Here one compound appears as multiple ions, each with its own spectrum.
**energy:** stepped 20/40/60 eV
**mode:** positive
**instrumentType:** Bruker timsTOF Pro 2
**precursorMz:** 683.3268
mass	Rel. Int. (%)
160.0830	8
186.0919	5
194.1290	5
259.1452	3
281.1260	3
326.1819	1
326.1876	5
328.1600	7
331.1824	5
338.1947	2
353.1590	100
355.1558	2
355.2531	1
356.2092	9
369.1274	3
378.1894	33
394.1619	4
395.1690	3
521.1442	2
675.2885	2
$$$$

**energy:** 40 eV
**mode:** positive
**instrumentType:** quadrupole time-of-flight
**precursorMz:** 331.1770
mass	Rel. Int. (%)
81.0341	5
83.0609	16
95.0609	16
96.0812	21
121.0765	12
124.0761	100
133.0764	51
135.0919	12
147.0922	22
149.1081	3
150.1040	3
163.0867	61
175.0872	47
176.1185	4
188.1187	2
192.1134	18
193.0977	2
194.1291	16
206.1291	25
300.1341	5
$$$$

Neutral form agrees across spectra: 330.1688 from 683.3268 as [2M+Na]+, 330.1697 from 331.1770 as [M+H]+.
{"formula": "C17H22N4O3", "fragments": "from the [M+H]+ precursor, 206.1291 C11H16N3O+; 175.0872 C10H11N2O+; 163.0867 C9H11N2O+; 133.0764 C8H9N2+; 124.0761 C7H10NO+", "smiles": "CN1C(=O)CCC(CNC(=O)Cc2ccco2)C1c1nccn1C"}
